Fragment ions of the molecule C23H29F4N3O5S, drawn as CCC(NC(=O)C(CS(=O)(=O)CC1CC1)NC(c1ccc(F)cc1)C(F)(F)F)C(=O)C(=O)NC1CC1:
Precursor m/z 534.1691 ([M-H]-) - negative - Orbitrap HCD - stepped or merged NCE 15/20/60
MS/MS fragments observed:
63.962/88 <O2S->
119.017/100 <C4H7O2S->
326.130/43
354.124/16
394.137/19
396.132/20
414.143/30
534.166/23 <C23H28F4N3O5S->
